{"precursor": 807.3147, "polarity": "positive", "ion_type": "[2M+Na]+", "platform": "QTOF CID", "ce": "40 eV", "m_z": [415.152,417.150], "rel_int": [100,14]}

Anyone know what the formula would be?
C19H25ClN4O3
